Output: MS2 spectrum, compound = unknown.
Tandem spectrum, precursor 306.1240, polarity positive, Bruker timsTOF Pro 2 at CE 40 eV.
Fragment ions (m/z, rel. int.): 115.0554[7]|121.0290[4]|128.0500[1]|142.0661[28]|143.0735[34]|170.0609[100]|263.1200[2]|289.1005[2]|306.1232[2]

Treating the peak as [M+H]+ leaves a neutral of 306.1240 - 1.0073 = 305.1167 Da.
Elemental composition C18H15N3O2 (+1.0 ppm, RDBE 13), picked from 38 formulas within 10 ppm.
Explaining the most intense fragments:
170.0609 C11H8NO+, loss of C7H8N2O
143.0735 C10H9N+, loss of C8H7N2O2
142.0661 C10H8N+, loss of C8H8N2O2
Observed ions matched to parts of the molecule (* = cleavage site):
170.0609 *C(=O)c1ccc2nc(C)ccc2c1
143.0735 *c1ccc2nc(C)ccc2c1
142.0661 *c1ccc2nc(C)ccc2c1
Structure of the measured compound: N-(4-carbamoylphenyl)-2-methylquinoline-6-carboxamide, C18H15N3O2, Cc1ccc2cc(C(=O)Nc3ccc(C(N)=O)cc3)ccc2n1.
